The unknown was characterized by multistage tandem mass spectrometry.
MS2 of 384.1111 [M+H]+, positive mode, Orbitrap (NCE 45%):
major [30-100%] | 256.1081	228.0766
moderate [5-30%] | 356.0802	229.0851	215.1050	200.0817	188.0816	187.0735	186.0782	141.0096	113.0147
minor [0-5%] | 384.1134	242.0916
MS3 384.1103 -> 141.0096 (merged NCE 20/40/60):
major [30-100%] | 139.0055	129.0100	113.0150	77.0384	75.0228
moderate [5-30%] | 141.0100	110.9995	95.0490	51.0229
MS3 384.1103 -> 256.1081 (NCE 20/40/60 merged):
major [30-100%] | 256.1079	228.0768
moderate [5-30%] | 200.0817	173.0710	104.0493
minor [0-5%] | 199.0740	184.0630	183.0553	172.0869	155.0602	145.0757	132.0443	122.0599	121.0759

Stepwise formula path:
C20H19ClN3O3+ -(C13H13N3O2)-> C7H6ClO+
C20H19ClN3O3+ -(C6H5ClO)-> C14H14N3O2+
Formula	C20H18ClN3O3
Smiles	COc1ccc(-c2ccc(C=NNC(=O)CNc3ccccc3)o2)cc1Cl
